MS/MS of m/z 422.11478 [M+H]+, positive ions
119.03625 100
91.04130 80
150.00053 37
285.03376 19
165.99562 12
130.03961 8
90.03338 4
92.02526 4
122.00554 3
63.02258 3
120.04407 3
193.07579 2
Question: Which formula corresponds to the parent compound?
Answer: C22H19N3O4S
Question: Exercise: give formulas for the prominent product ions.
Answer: 165.99562 C7H4NO2S+, 150.00053 C7H4NOS+, 119.03625 C7H5NO+, 91.04130 C6H5N+, 90.03338 C6H4N+
Question: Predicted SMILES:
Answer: CCOc1ccccc1NC(=O)c1cccc(NS(=O)(=O)c2ccc(C#N)cc2)c1
Question: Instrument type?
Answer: Orbitrap ID-X
Question: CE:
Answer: NCE 60%
